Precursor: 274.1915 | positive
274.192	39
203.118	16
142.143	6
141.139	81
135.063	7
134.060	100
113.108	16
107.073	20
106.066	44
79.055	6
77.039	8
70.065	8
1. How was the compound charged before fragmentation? [M+H]+
2. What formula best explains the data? C16H23N3O
3. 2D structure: O=C(Cc1cnccc1C)N1CCC(N2CCCC2)C1
4. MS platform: Bruker timsTOF Pro 2
5. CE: stepped 20/40/60 eV
6. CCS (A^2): 166.8
